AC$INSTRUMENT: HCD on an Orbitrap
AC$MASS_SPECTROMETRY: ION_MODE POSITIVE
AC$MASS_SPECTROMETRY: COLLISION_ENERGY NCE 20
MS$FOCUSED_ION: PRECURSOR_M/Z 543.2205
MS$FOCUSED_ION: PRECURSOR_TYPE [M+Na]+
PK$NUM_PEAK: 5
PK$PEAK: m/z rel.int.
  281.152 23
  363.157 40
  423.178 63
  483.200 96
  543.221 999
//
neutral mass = 520.2308
precursor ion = C27H36NaO10+
fragments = 483.200 C25H32NaO8+; 423.178 C23H28NaO6+; 363.157 C21H24NaO4+
formula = C27H36O10
smiles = COC(=O)C1(C)C(OC(C)=O)CC(OC(C)=O)C2(C)c3c(O)cc(C(C)C)cc3C(O)C(OC(C)=O)C12
